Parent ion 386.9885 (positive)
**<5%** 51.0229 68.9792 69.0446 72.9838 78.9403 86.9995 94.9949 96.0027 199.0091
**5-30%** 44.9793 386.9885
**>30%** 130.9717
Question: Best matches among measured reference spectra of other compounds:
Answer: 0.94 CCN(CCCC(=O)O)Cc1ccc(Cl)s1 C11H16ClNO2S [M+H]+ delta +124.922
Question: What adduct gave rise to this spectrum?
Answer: [M+H]+
Question: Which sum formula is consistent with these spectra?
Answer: C16H13Cl3N2OS
Question: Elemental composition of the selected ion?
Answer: C16H14Cl3N2OS+
Question: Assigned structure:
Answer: Clc1ccc(C(Cn2ccnc2)OCc2ccsc2Cl)c(Cl)c1
Question: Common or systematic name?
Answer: Tioconazole
Question: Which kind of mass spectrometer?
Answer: Orbitrap ID-X, MSn scans merged into one pseudo-MS2
Question: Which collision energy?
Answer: stepped or merged NCE 20/40/45/60
